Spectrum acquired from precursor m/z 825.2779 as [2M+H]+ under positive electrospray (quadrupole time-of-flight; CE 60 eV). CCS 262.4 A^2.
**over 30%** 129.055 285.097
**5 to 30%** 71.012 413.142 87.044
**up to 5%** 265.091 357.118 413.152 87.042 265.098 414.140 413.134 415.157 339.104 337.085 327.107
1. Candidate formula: C18H19F3N4O4
2. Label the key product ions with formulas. 129.055 C6H9O3+, 87.044 C4H7O2+, 71.012 C3H3O2+
3. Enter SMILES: O=C(CC1OCCCO1)N1CCC(c2nc(-c3ccccn3)no2)(C(F)(F)F)C1
